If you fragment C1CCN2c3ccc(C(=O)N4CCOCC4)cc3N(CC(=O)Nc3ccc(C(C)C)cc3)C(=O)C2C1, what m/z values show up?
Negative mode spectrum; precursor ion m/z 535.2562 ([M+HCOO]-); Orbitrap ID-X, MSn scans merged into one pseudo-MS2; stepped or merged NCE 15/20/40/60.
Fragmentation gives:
134.0968 66
314.1495 57 C17H20N3O3-
489.2511 100 C28H33N4O4-
